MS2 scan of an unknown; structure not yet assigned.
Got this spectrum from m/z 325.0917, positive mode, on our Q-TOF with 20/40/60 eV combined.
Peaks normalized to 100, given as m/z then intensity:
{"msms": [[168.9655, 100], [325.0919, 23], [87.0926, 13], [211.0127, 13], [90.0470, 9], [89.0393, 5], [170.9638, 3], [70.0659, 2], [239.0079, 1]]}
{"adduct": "[M+H]+", "neutral_mass": "324.0837", "precursor_ion": "C15H22BrN2O+", "fragments": "211.0127 C10H12Br+; 168.9655 C7H6Br+; 87.0926 C4H11N2+", "formula": "C15H21BrN2O", "rdbe": "6", "groups": "amide; primary amine; benzene ring; pyrrolidine; aryl bromide", "smiles": "CCC(Cc1ccccc1Br)C(=O)N1CCC(N)C1"}
